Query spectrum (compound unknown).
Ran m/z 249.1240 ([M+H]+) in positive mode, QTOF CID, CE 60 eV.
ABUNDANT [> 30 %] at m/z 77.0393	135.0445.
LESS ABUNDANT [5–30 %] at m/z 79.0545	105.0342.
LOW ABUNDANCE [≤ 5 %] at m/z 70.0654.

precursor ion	C13H17N2O3+
formula	C13H16N2O3
rdbe	7
smiles	N1(C(=O)Cc2ccc3c(c2)OCO3)CCC(N)C1
name	1-(3-aminopyrrolidin-1-yl)-2-(1,3-dioxaindan-5-yl)ethan-1-one
